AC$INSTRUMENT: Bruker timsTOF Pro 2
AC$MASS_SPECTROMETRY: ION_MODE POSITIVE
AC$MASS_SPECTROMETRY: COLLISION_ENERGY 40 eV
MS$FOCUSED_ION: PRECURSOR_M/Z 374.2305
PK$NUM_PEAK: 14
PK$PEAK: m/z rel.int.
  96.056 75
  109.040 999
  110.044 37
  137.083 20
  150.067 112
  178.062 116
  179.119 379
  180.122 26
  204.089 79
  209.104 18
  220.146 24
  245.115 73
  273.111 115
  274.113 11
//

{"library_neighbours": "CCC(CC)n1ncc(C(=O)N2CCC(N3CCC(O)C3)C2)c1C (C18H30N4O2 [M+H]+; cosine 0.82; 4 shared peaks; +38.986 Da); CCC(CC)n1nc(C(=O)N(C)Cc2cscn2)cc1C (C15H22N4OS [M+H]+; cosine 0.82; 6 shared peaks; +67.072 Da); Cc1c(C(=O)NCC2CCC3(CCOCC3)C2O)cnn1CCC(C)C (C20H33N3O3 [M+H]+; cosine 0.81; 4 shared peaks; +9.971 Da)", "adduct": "[M+H]+", "neutral_mass": "373.2226", "candidate_formulas": "C15H28FN7O3 (-1.5 ppm), C18H27N7O2 (+1.6 ppm), C15H31N7O2S (-7.4 ppm), C19H36NO2PS (+7.5 ppm); 38 CHNOPSFCl formulas within 10 ppm", "formula": "C18H27N7O2", "precursor_ion": "C18H28N7O2+", "fragments": "273.111 C12H13N6O2+, 179.119 C10H15N2O+, 178.062 C8H8N3O2+, 150.067 C7H8N3O+, 109.040 C5H5N2O+", "smiles": "CCC(CC)n1nc(C(=O)N2Cc3nnc(C)n3CC2C(=O)NC)cc1C"}
